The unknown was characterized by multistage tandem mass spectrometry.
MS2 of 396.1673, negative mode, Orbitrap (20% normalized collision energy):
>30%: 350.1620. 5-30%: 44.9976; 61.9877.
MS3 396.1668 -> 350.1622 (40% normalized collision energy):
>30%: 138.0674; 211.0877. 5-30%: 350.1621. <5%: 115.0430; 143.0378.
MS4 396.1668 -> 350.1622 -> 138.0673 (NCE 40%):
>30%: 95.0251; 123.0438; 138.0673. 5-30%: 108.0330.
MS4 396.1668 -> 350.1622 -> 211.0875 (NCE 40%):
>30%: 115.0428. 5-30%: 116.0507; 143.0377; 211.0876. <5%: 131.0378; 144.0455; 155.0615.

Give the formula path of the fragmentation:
C20H22N5O4- -(CH2O2)-> C19H20N5O2- -(C13H12N2O)-> C6H8N3O-
C20H22N5O4- -(CH2O2)-> C19H20N5O2- -(C6H9N3O)-> C13H11N2O-
Adduct: [M+HCOO]-
Formula: C19H21N5O2
Smiles: CN(C)c1cncc(OC2CCN(C(=O)c3ccc4[nH]ccc4c3)C2)n1
